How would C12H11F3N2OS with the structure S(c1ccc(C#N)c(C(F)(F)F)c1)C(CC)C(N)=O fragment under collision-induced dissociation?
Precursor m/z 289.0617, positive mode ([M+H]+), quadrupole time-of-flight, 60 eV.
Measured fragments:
strong (>30%): 132.9988 152.0315 181.9868 196.0035
medium (5-30%): 125.0183 146.0056 158.0223 163.0242 163.9966 172.0219 184.0042 188.9990
